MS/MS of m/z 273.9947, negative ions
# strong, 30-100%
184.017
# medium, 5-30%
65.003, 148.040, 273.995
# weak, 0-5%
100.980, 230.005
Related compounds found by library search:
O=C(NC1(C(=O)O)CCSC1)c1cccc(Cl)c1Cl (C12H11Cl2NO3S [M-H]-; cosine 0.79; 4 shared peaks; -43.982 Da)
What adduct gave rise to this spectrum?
[M-H]-
Candidate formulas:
C10H10ClNO4S (+0.3 ppm), C13H7Cl2N3 (+1.0 ppm), C8H12ClF2NOS2 (+1.0 ppm), C10H8Cl2FN3O (-3.2 ppm); 24 CHNOPSFCl formulas within 5 ppm
What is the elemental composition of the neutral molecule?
C10H10ClNO4S
State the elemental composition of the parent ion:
C10H9ClNO4S-
Formula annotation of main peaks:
184.017 C8H7ClNO2-; 148.040 C8H6NO2-; 65.003 C4HO-
Contained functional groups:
carboxylic acid, amide, thioether, furan, aryl chloride
Identify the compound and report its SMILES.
O=C(NC1(C(=O)O)CCSC1)c1ccc(Cl)o1
Instrument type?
Orbitrap ID-X
CE:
stepped or merged NCE 20/30/60
